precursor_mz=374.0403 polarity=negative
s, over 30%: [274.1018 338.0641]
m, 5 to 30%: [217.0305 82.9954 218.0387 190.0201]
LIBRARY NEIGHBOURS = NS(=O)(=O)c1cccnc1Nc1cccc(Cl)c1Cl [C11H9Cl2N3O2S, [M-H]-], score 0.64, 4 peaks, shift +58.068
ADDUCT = [M+Cl]-
FORMULA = C14H17N3O3S2
FRAGMENTS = 338.0641 C14H16N3O3S2-; 274.1018 C14H16N3OS-; 218.0387 C10H8N3OS-; 82.9954 C4H3S-
NEUTRAL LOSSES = ClH (hydrogen chloride) to 338.0641
GROUPS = amide; sulfone; thiophene; pyrazole
SMILES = CC(C)(C)n1nc2c(c1NC(=O)c1cccs1)CS(=O)(=O)C2
INSTRUMENT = Orbitrap ID-X
COLLISION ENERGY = NCE 20/30/60 merged
